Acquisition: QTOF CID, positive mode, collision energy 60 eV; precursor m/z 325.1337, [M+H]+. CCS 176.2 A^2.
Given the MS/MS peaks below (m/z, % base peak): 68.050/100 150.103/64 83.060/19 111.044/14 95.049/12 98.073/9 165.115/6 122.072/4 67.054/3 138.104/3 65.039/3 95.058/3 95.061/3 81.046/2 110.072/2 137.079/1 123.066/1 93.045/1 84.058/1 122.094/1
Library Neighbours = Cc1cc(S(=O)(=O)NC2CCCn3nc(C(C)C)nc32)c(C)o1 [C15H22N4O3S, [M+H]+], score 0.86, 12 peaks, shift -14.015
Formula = C14H20N4O3S
Fragments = 165.115 C8H13N4+; 150.103 C8H12N3+; 98.073 C4H8N3+; 95.049 C6H7O+; 68.050 C4H6N+
Groups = sulfonamide, furan
Smiles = c1(CC)nc2n(n1)CCCC2NS(=O)(=O)c1cc(C)oc1C
